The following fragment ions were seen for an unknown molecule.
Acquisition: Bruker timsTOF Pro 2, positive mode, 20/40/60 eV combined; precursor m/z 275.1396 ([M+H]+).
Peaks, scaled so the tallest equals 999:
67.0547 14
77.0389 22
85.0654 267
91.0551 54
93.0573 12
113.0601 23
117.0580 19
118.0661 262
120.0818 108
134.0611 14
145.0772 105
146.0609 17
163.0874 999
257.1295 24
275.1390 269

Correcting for [M+H]+, the parent compound comes out at 275.1396 - 1.0073 = 274.1323 Da.
18 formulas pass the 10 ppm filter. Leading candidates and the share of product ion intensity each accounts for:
C8H18N8OS -0.4 ppm, 94%
C15H18N2O3 +2.1 ppm, 100%
C9H19N6O2P +5.9 ppm, 94%
C8H15FN8O2 +7.7 ppm, 100%
Tied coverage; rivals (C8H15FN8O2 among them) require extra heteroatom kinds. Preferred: C15H18N2O3, +2.1 ppm, RDBE 8.
Fragment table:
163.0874 C9H11N2O+, loss of C6H8O2
145.0772 C9H9N2+, loss of C6H10O3
120.0818 C8H10N+, loss of C7H9NO3
118.0661 C8H8N+, loss of C7H11NO3
85.0654 C5H9O+, loss of C10H10N2O2
Product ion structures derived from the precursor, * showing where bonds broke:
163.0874 *N1CCNC(=O)c2ccccc21
85.0654 *C1OCCC1C
All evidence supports C15H18N2O3 with the connectivity CC1CCOC1C(=O)N1CCNC(=O)c2ccccc21.
WARNING: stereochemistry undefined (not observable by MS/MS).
